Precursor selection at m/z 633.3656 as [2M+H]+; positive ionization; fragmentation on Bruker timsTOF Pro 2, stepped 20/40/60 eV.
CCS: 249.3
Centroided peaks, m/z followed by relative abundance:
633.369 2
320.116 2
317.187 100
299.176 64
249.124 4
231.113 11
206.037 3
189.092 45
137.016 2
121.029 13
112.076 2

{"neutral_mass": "316.1787", "formula": "C18H24N2O3", "fragments": "317.187 C18H25N2O3+; 299.176 C18H23N2O2+; 189.092 C12H13O2+", "smiles": "O=C1CCCC(CNC(=O)c2cccc(OC3CCCC3)c2)N1"}
